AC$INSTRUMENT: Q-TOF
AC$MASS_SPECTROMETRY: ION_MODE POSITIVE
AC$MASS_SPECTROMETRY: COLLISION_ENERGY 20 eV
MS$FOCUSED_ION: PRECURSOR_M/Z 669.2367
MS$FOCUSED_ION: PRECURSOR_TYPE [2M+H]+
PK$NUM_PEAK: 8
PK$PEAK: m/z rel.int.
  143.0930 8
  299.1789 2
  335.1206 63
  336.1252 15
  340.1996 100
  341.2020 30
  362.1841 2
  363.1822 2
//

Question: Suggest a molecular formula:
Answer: C14H17F3N2O4
